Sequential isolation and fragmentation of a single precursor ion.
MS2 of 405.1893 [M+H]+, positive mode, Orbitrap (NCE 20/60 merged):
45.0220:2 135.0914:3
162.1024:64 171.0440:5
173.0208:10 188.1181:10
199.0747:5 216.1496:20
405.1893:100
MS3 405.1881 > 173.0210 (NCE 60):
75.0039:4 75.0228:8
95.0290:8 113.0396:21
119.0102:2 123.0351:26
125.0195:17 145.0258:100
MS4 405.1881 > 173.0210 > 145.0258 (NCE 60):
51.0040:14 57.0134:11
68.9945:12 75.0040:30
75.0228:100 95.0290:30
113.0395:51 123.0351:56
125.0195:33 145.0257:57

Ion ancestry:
C21H24F3N4O+ -(C13H20N4)-> C8H4F3O+ -(CO)-> C7H4F3+
Formula: C21H23F3N4O
Name: N-[1-(5,6,7,8-tetrahydrocinnolin-3-yl)piperidin-4-yl]-3-(trifluoromethyl)benzamide
Smiles: O=C(NC1CCN(c2cc3c(nn2)CCCC3)CC1)c1cccc(C(F)(F)F)c1
